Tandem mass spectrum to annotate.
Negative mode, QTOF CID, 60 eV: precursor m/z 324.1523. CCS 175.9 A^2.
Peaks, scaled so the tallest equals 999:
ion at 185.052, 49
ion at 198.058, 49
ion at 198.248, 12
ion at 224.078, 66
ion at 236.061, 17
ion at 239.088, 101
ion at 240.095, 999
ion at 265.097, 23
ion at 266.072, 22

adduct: [M-H]-
formula: C19H20FN3O
smiles: CC(=O)Nc1c(C)cccc1-c1nc2ccc(F)cc2n1C(C)C
